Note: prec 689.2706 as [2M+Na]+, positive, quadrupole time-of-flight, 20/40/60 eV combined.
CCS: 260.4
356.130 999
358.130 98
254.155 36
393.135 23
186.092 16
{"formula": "C18H23NO3S", "groups": "amide, sulfone, benzene ring", "smiles": "CS(=O)(=O)CC1(CC(=O)N2CC=C(c3ccccc3)CC2)CC1", "name": "2-[1-(methanesulfonylmethyl)cyclopropyl]-1-(4-phenyl-1,2,3,6-tetrahydropyridin-1-yl)ethan-1-one"}
